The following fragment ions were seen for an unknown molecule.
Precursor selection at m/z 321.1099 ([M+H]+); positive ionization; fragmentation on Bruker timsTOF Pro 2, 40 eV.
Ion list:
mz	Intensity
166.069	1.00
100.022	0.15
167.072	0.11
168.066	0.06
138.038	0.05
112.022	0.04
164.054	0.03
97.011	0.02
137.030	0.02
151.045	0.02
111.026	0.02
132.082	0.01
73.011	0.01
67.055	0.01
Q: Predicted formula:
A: C16H20N2OS2
Q: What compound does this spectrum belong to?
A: N-[1-(4-methyl-1,3-thiazol-2-yl)cyclopentyl]-3-(thiophen-3-yl)propanamide
Q: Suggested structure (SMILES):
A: Cc1csc(C2(NC(=O)CCc3ccsc3)CCCC2)n1
